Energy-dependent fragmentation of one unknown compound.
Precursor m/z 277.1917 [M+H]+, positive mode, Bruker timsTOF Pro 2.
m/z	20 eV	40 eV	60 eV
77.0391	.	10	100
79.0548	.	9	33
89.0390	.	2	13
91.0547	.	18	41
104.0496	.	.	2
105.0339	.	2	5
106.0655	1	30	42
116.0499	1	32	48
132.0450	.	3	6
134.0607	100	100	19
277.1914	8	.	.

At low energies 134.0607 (C8H8NO+) dominates the spectrum; 77.0391 (C6H5+) does so at high energies.
{"fragments": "134.0607 C8H8NO+, 116.0499 C8H6N+, 106.0655 C7H8N+, 91.0547 C7H7+, 89.0390 C7H5+, 79.0548 C6H7+, 77.0391 C6H5+", "formula": "C16H24N2O2", "smiles": "CNc1ccccc1C(=O)NC1CC(C)(OC)C1(C)C"}
